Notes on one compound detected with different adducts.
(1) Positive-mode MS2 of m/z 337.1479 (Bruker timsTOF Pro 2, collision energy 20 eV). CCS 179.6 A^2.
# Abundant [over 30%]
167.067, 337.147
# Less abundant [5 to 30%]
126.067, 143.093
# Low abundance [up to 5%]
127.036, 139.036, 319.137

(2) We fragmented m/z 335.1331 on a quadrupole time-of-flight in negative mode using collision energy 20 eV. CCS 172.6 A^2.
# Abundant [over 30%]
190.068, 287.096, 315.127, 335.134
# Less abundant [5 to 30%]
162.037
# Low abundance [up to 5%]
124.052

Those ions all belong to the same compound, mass 336.1406 from 337.1479 as [M+H]+; 336.1404 from 335.1331 as [M-H]-.
Question: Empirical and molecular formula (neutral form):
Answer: C16H18F2N4O2
Question: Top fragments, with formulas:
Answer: from the [M-H]- precursor, 315.127 C16H16FN4O2-, 287.096 C14H12FN4O2-, 190.068 C11H9FNO-, 162.037 C9H5FNO-
Question: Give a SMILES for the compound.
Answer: C1CC(C(=O)NCCCc2nc(=O)[nH][nH]2)(c2ccc(F)cc2F)C1
